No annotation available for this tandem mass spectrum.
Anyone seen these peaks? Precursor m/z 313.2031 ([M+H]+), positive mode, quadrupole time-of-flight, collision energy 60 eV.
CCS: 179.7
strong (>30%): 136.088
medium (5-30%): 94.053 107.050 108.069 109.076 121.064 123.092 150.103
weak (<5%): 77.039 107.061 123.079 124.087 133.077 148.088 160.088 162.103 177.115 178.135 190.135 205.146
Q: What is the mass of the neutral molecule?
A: 312.1950
Q: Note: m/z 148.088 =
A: C8H10N3+
Q: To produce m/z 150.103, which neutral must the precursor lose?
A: C10H13NO
Q: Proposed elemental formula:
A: C18H24N4O
Q: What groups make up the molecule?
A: phenol; secondary amine; aniline nitrogen; benzene ring; piperidine; pyrimidine
Q: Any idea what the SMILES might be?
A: c1nc(CC)cc(N2CCC(NCc3cccc(O)c3)CC2)n1
Q: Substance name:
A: 3-({[1-(6-ethylpyrimidin-4-yl)piperidin-4-yl]amino}methyl)phenol
